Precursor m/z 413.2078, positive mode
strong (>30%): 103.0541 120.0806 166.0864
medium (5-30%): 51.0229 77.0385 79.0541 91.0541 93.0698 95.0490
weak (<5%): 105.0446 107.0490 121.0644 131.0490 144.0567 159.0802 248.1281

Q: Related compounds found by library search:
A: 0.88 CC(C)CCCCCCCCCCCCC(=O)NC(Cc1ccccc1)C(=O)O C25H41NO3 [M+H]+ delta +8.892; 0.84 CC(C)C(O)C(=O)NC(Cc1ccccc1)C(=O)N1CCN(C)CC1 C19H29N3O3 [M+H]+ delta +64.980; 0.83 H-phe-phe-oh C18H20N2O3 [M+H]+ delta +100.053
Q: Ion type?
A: [M+H]+
Q: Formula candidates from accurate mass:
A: C24H32N2S2 (-0.4 ppm), C23H28N2O5 (+1.7 ppm), C15H29F5N2O5 (+2.1 ppm), C18H29ClF4N4 (-2.8 ppm), C14H33N6O4PS (-4.0 ppm); 48 CHNOPSFCl formulas within 5 ppm
Q: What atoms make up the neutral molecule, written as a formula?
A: C23H28N2O5
Q: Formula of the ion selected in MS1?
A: C23H29N2O5+
Q: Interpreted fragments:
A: 166.0864 C9H12NO2+, 120.0806 C8H10N+, 103.0541 C8H7+, 95.0490 C6H7O+, 77.0385 C6H5+
Q: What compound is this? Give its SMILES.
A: COc1ccc(C2(CNC(=O)NC(Cc3ccccc3)C(=O)O)CCOCC2)cc1
Q: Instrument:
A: Orbitrap ID-X, MSn scans merged into one pseudo-MS2
Q: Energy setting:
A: NCE 15/20/40/60 merged
